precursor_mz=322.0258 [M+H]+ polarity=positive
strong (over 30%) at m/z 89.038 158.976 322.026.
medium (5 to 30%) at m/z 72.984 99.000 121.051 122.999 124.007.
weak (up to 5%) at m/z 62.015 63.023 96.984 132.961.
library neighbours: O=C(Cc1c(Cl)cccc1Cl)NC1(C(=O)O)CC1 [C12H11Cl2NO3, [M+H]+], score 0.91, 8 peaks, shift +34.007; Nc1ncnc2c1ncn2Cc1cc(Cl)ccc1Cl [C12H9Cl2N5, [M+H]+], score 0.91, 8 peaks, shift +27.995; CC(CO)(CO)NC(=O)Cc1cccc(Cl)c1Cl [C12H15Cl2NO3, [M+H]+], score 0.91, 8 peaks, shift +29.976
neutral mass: 321.0184
candidate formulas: C13H9Cl2N5O (+0.3 ppm), C12H9ClN5O2P (+0.9 ppm), C9H14Cl2FNO6 (+0.9 ppm), C9H9F5NO4P (-1.3 ppm), C12H13Cl2NO5 (+4.5 ppm); 41 CHNOPSFCl formulas within 5 ppm
formula: C13H9Cl2N5O
fragments: 158.976 C7H5Cl2+, 122.999 C7H4Cl+, 89.038 C7H5+
smiles: O=C(NCc1ccc(Cl)cc1Cl)c1ccc2nncn2n1
instrument: Orbitrap ID-X, MSn scans merged into one pseudo-MS2
collision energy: NCE 20/30/40/60 merged
